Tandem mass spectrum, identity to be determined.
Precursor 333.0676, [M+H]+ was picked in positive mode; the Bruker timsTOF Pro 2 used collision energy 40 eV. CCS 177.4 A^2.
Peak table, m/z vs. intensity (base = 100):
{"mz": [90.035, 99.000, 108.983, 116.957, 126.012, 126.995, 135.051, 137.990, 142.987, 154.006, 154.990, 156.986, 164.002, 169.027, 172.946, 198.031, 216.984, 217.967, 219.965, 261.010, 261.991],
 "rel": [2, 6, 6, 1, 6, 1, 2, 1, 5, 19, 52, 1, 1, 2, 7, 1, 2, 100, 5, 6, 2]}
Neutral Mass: 332.0598
Precursor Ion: C13H18ClN2O4S+
Fragments: 261.010 C9H10ClN2O3S+, 217.967 C7H5ClNO3S+, 172.946 C6H2ClO2S+, 154.006 C7H5ClNO+, 126.012 C6H5ClN+
Formula: C13H17ClN2O4S
Rdbe: 6
Groups: amide, sulfonamide, benzene ring, morpholine, aryl chloride
Smiles: CCC1COCCN1C(=O)c1ccc(S(N)(=O)=O)c(Cl)c1
